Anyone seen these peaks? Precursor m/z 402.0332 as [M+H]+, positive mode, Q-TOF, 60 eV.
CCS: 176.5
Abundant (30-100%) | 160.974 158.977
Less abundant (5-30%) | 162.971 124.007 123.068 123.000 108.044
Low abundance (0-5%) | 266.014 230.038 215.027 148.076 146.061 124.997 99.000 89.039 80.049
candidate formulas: C17H17Cl2NO4S (+1.0 ppm), C15H6F2N7O3P (+5.3 ppm), C10H6F6N7O2P (+8.6 ppm); 222 CHNOPSFCl formulas within 10 ppm
formula: C17H17Cl2NO4S
fragments: 158.977 C7H5Cl2+; 123.068 C7H9NO+; 123.000 C7H4Cl+; 108.044 C6H6NO+; 89.039 C7H5+
rdbe: 9
smiles: COc1ccccc1NC(=O)C(C)S(=O)(=O)Cc1ccc(Cl)cc1Cl
